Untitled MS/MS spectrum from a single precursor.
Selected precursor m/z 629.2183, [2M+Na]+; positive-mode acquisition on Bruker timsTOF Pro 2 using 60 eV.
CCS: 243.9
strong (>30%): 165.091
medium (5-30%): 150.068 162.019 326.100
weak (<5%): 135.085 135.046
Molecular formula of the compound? C13H21NO5S
Which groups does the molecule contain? methoxy; sulfonamide; benzene ring
Tentative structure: c1(OC)ccc(OC)c(C(C)NS(=O)(=O)CCOC)c1
Name: N-[1-(2,5-dimethoxyphenyl)ethyl]-2-methoxyethane-1-sulfonamide
